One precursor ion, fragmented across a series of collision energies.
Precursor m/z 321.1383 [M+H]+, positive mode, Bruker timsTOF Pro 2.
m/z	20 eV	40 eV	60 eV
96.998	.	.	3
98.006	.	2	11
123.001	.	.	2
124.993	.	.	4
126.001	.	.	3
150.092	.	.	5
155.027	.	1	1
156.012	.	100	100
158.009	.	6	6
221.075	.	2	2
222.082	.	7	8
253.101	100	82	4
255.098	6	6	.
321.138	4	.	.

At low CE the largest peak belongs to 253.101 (C12H17N2O2S+); by high CE, 156.012 (C6H6NO2S+) is largest.
Determine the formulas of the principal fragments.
253.101 C12H17N2O2S+; 156.012 C6H6NO2S+; 98.006 C4H4NS+
What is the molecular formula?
C15H20N4O2S
Top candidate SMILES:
COCc1nc(C(=O)N2CCCCC2Cn2cccn2)cs1
